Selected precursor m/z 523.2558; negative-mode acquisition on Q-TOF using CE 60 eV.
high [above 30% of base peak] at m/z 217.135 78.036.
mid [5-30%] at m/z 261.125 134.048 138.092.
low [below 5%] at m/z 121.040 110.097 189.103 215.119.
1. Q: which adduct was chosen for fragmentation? [2M-H]-
2. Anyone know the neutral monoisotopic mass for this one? 262.1317
3. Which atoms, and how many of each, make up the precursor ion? C28H35N4O6-
4. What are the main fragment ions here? 261.125 C14H17N2O3-; 217.135 C13H17N2O-; 138.092 C8H12NO-; 134.048 C7H6N2O-; 78.036 C5H4N-
5. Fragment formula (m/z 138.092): C8H12NO-
6. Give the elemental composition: C14H18N2O3
7. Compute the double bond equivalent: 7
8. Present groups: carboxylic acid, amide, pyridine
9. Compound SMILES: O=C(O)CC1CCCN(C(=O)c2ccncc2)CC1
